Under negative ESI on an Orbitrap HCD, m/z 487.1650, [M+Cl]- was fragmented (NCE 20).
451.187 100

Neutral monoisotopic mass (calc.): 452.1961. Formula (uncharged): C26H24N6O2. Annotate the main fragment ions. 451.187 C26H23N6O2-. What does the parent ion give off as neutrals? ClH (hydrogen chloride) to 451.187. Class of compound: Diazanaphthalenes / Benzodiazines. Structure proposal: CC(C)NC(=O)COc1cccc(-c2nc(Nc3ccc4[nH]ncc4c3)c3ccccc3n2)c1.
